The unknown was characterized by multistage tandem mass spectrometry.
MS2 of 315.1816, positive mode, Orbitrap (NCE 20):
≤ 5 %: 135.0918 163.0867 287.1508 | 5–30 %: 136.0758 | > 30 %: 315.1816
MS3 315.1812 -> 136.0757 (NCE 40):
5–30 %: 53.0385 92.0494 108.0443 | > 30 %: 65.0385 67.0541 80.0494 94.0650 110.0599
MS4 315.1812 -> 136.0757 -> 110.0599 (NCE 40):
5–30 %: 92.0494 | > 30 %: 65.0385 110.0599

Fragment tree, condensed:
C17H23N4O2+ -(C9H13N3O)-> C8H10NO+ -(C2H2)-> C6H8NO+
- What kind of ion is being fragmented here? [M+H]+
- Provide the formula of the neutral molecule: C17H22N4O2
- Which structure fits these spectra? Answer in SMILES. C1(C(=O)NCc2cccnc2OCC)CCc2nc(C)[nH]c2C1
